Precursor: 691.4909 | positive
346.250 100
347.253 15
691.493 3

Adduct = [2M+H]+
Neutral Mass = 345.2416
Formula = C20H31N3O2
Fragments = 346.250 C20H32N3O2+
Rdbe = 7
Instrument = Bruker timsTOF Pro 2
Collision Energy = 20 eV
Ccs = 271.9
